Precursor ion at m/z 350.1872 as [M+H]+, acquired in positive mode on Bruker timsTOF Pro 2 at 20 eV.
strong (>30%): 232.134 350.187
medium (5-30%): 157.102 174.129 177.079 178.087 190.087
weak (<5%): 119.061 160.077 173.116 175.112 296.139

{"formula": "C21H23N3O2", "smiles": "O=C(COCC1CC1)NCc1ccc(Cn2cnc3ccccc32)cc1", "name": "N-({4-[(1H-1,3-benzodiazol-1-yl)methyl]phenyl}methyl)-2-(cyclopropylmethoxy)acetamide"}
